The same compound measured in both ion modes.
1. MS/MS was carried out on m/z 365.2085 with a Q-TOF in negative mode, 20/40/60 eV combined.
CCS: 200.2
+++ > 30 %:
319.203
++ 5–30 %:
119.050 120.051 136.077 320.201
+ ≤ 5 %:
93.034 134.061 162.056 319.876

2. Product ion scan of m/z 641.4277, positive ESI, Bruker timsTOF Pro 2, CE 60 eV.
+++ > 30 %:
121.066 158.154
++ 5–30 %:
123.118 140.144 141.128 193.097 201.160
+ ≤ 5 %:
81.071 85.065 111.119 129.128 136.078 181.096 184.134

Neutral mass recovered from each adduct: 320.2103 from 365.2085 as [M+HCOO]-, 320.2102 from 641.4277 as [2M+H]+.
What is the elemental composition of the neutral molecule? C18H28N2O3. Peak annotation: from the [2M+H]+ precursor, 201.160 C10H21N2O2+, 193.097 C10H13N2O2+, 158.154 C9H20NO+, 123.118 C9H15+, 121.066 C8H9O+. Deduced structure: CC(NC(=O)NCC1CCOC1C(C)(C)C)c1cccc(O)c1.
